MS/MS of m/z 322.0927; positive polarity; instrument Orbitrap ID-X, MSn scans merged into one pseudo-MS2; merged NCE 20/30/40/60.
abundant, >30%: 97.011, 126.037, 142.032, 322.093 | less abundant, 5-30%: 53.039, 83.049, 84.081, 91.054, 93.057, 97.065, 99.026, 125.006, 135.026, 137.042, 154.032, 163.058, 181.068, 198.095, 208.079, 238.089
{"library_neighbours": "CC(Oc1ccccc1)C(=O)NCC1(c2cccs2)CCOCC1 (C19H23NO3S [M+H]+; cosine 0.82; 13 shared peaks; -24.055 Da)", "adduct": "[M+H]+", "candidate_formulas": "C16H19NO2S2 (-0.9 ppm), C10H18F3NO5S (-1.1 ppm), C12H16FNO8 (-1.8 ppm), C8H21ClFN5OS2 (-1.8 ppm), C9H22ClFN3O2PS (+3.5 ppm); 31 CHNOPSFCl formulas within 5 ppm", "formula": "C16H19NO2S2", "smiles": "O=C(Cc1cccs1)NCC1(c2cccs2)CCOCC1"}
